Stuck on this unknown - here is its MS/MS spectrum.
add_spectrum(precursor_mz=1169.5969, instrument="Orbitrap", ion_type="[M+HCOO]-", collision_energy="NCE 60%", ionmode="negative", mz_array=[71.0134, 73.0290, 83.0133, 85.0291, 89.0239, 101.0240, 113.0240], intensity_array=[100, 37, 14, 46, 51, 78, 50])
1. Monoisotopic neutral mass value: 1124.5979
2. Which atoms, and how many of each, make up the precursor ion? C55H93O26-
3. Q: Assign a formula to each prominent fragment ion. 113.0240 C5H5O3-, 101.0240 C4H5O3-, 89.0239 C3H5O3-, 85.0291 C4H5O2-, 83.0133 C4H3O2-, 73.0290 C3H5O2-, 71.0134 C3H3O2-
4. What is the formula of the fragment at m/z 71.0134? C3H3O2-
5. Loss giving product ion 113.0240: C50H88O23
6. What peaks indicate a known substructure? 113.0240 = hexuronic-acid or hexose ring fragment
7. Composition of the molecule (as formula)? C54H92O24
8. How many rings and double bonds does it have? 9
9. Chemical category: Lipids and lipid-like molecules > Steroids and steroid derivatives > Steroidal glycosides
10. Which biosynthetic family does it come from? Terpenoids; Triterpenoids
11. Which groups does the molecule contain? alcohol; glycoside; steroid-type tetracycle
12. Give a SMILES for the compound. C(OC1OC(CO)C(O)C(O)C1O)C1OC(OC(CCC(C)C2CCC3(C)C4CC=C5C(CCC(OC6OC(COC7OC(CO)C(O)C(O)C7O)C(O)C(O)C6O)C5(C)C)C4(C)C(O)CC23C)C(C)(C)O)C(O)C(O)C1O
13. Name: Mogroside IV-A
14. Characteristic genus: Siraitia
